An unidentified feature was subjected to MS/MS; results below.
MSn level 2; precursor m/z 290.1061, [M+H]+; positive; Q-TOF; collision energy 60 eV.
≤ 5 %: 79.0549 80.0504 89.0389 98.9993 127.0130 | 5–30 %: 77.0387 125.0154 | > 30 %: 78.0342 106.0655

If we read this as [M+H]+, the neutral should be 290.1061 - 1.0073 = 289.0988 Da.
Taking C15H16ClN3O from the 36 candidates at 10 ppm (+2.2 ppm error, RDBE 9).
Product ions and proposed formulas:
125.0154 C7H6Cl+, loss of C8H11N3O; chlorobenzyl
106.0655 C7H8N+, loss of C8H9ClN2O
78.0342 C5H4N+, loss of C10H13ClN2O
77.0387 C6H5+, loss of C9H12ClN3O; phenyl
Matched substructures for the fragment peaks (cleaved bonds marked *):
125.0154 *Cc1ccc(Cl)cc1
106.0655 *C(C)c1ccccn1
78.0342 *c1ccccn1
77.0387 *c1ccc(*)cc1
The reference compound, CC(NC(=O)NCc1ccc(Cl)cc1)c1ccccn1, has the formula C15H16ClN3O.
